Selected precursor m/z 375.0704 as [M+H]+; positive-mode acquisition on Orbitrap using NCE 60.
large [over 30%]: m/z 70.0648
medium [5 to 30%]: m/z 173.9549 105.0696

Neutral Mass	374.0630
Precursor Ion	C18H20BrN2O2+
Fragments	173.9549 C5H5BrNO+, 105.0696 C8H9+, 70.0648 C4H8N+
Diagnostic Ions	70.0648 = pyrrolinium (proline/pyrrolidine immonium)
Formula	C18H19BrN2O2
Rdbe	10
Groups	amide, benzene ring, pyridine, pyrrolidine, aryl bromide
Smiles	Cc1cccc(CC(=O)N2CCC(Oc3ncccc3Br)C2)c1
